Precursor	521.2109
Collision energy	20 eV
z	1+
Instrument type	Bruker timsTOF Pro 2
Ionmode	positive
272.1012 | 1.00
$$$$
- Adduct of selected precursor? [2M+Na]+
- Exact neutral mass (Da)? 249.1113
- What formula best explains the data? C12H15N3O3
- Annotated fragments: 272.1012 C12H15N3NaO3+
